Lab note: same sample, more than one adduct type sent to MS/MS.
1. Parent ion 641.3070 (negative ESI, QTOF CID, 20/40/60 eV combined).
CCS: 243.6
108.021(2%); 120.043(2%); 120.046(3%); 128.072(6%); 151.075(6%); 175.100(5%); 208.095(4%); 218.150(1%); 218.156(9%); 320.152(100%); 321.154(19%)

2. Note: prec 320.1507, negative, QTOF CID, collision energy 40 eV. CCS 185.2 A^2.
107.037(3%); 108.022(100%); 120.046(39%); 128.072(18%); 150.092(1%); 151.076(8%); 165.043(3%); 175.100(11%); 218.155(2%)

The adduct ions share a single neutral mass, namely 321.1571 from 641.3070 as [2M-H]-, 321.1580 from 320.1507 as [M-H]-.
- Which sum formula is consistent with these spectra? C17H23NO5
- For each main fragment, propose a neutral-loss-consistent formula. from the [M-H]- precursor, 175.100 C11H13NO-, 151.076 C9H11O2-, 128.072 C6H10NO2-, 120.046 C7H6NO-, 108.022 C6H4O2-
- Assigned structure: CCCOc1ccc(OCC(=O)N2CCCC(C(=O)O)C2)cc1
